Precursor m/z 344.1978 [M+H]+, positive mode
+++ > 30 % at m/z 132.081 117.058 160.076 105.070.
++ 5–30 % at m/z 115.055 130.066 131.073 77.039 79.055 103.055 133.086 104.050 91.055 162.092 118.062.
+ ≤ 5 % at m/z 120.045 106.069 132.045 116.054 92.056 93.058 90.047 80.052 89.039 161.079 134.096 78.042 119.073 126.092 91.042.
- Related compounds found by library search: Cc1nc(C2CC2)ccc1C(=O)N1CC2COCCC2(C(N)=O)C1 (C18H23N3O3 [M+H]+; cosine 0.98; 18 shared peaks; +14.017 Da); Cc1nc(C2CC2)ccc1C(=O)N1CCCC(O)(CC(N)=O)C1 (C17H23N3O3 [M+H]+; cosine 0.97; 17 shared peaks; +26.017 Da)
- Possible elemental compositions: C19H25N3O3 (+2.7 ppm), C16H29ClF3NO (+4.5 ppm), C14H31FNO5P (-5.4 ppm); 40 CHNOPSFCl formulas within 10 ppm
- Composition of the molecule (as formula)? C19H25N3O3
- Structure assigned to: (3aR,7aR)-2-(6-cyclopropyl-2-methylpyridine-3-carbonyl)-N-methyl-octahydropyrano[3,4-c]pyrrole-7a-carboxamide
- Which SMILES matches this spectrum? c1cc(C2CC2)nc(C)c1C(=O)N1CC2COCCC2(C(=O)NC)C1
- Which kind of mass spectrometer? Bruker timsTOF Pro 2
- Collision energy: 60 eV
- CCS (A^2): 187.4
